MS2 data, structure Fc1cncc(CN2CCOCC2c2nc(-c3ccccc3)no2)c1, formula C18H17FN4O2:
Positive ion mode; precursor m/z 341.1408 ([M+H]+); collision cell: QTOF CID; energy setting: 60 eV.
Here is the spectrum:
> 131.061=7
> 112.056=23
> 110.041=100
> 98.040=2
> 92.050=5
> 90.035=9
> 85.045=3
> 83.029=23
> 77.039=4
